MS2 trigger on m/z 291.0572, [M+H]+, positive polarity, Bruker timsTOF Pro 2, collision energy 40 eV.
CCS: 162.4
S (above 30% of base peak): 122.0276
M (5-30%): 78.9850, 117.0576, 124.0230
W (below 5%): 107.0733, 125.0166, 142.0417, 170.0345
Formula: C11H15ClN2O3S
Groups: amide, sulfonamide, benzene ring, aryl chloride
Name: N-(4-chloro-2-methylphenyl)-2-(N-methylmethanesulfonamido)acetamide
Smiles: Cc1cc(Cl)ccc1NC(=O)CN(C)S(C)(=O)=O
